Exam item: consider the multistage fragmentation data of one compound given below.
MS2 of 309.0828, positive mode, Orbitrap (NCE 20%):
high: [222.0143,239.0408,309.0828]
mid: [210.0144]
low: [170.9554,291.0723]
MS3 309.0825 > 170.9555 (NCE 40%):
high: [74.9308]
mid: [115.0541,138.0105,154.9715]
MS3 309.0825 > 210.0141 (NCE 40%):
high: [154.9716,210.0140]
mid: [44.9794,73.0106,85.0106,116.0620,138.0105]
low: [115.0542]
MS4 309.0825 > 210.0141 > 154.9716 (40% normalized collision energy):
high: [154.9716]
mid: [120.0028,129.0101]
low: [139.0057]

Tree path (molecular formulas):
C15H18ClN2OS+ -(C5H9NO)-> C10H9ClNS+ -(C3H5N)-> C7H4ClS+
1. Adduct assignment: [M+H]+
2. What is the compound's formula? C15H17ClN2OS
3. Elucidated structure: CCCC(=O)NCCc1csc(-c2ccc(Cl)cc2)n1
4. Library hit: Azoramide
